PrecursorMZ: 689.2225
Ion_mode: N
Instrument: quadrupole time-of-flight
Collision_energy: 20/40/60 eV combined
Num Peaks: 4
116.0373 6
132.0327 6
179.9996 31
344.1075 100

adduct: [2M-H]-
neutral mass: 345.1147
formula: C17H19N3O3S
precursor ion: C34H37N6O6S2-
fragments: 344.1075 C17H18N3O3S-
smiles: CC(C)CN(c1cccc(O)c1)S(=O)(=O)c1c[nH]c2ncccc12
